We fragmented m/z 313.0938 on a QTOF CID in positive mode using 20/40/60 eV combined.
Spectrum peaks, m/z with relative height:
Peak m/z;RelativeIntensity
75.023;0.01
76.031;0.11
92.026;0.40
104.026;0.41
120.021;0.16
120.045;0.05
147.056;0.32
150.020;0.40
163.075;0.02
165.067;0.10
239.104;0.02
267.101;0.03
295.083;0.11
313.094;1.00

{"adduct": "[M+H]+", "formula": "C15H12N4O4", "groups": "amide; nitro; benzene ring; furan; pyrimidine", "smiles": "Cc1oc2ncnc(NC(=O)c3ccc([N+](=O)[O-])cc3)c2c1C"}
